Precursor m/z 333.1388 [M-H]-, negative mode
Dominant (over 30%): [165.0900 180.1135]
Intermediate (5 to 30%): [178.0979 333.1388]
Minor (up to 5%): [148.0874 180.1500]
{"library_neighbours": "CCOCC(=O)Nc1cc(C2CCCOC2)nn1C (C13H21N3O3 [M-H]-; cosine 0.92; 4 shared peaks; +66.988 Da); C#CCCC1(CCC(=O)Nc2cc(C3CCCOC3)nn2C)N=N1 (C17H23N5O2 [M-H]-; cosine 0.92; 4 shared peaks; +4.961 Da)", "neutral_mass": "334.1463", "formula": "C16H22N4O2S", "precursor_ion": "C16H21N4O2S-", "fragments": "180.1135 C9H14N3O-; 178.0979 C9H12N3O-; 165.0900 C8H11N3O-", "rdbe": "8", "groups": "urea, thiophene, pyrazole", "smiles": "CC(NC(=O)Nc1cc(C2CCCOC2)nn1C)c1cccs1", "instrument": "Orbitrap ID-X", "collision_energy": "merged NCE 20/30/45/60"}
